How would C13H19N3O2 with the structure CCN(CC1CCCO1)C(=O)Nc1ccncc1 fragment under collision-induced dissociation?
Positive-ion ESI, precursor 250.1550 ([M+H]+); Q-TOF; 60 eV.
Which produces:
78.0343 (5), 82.0657 (2), 83.0497 (8), 93.0453 (10), 99.0685 (6), 121.0405 (100)
